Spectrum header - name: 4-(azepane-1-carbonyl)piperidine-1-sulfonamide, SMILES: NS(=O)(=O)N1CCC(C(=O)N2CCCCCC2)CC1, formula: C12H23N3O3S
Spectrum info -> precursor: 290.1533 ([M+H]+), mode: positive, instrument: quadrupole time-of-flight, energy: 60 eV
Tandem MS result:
> 30 %: [82.0653 [C5H8N+] 100.1127 [C6H14N+]]
5–30 %: [80.0498 [C5H6N+] 84.0808 [C5H10N+]]
≤ 5 %: [67.0416 [C4H5N+] 154.1242 [C9H16NO+]]
